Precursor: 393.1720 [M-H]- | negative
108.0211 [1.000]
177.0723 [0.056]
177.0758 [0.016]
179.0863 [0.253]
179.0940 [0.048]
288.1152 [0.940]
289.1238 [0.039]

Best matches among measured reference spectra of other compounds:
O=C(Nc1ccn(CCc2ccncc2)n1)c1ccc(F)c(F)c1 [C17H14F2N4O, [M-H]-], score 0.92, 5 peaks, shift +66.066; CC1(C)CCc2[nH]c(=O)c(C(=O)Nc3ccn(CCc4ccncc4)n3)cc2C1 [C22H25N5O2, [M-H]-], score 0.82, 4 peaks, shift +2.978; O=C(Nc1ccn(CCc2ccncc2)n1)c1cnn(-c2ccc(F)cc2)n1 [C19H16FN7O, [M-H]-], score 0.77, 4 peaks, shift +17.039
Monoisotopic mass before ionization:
394.1805
Molecular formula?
C22H23FN4O2
Label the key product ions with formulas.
288.1152 C15H15FN3O2-; 177.0723 C11H10FO-
Which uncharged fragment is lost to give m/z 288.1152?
C7H7N
Functional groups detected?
amide; benzene ring; pyridine; pyrazole; aryl fluoride
Suggested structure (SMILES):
c1cnccc1CCn1ccc(NC(=O)C2(c3ccc(F)cc3)CCOCC2)n1
Instrument:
Bruker timsTOF Pro 2
Collision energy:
40 eV
CCS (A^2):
200.2
